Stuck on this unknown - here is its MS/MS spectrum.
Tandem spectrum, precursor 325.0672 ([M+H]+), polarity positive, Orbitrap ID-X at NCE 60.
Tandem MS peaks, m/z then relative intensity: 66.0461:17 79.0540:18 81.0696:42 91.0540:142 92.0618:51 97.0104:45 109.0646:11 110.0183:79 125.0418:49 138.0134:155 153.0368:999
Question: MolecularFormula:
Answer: C14H16N2O3S2
Question: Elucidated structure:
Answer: CCc1sc(C(=O)NCc2nc(C)c(C(=O)O)s2)cc1C
